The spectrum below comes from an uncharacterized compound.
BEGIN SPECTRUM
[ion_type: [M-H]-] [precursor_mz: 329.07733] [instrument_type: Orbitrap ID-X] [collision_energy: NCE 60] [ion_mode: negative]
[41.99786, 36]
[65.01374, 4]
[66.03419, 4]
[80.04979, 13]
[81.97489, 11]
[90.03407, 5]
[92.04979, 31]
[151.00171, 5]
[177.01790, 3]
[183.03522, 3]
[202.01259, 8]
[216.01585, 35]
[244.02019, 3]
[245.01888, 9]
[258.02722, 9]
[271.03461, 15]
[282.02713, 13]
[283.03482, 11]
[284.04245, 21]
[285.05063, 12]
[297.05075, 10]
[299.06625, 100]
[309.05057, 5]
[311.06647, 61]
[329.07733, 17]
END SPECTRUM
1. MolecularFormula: C17H15FN2O2S
2. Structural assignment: O=c1[nH]c(C2CCOCC2)nc2cc(-c3ccc(F)cc3)sc12
